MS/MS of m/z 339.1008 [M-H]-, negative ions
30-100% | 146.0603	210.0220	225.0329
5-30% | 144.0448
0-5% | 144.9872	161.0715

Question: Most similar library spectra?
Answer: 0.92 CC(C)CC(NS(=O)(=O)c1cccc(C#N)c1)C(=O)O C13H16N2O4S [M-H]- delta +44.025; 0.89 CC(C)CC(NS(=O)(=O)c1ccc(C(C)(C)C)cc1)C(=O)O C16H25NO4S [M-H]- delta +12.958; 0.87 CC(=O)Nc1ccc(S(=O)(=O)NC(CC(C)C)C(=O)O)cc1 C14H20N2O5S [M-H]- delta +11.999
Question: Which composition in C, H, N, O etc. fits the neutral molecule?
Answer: C15H20N2O5S
Question: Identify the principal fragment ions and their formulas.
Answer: 225.0329 C9H9N2O3S-; 210.0220 C9H8NO3S-; 146.0603 C9H8NO-; 144.0448 C9H6NO-
Question: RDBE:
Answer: 7
Question: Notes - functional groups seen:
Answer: carboxylic acid; lactam; sulfonamide; benzene ring
Question: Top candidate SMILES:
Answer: CCCCC(NS(=O)(=O)c1ccc2c(c1)CCC(=O)N2)C(=O)O
Question: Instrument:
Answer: Orbitrap ID-X
Question: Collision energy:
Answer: NCE 45
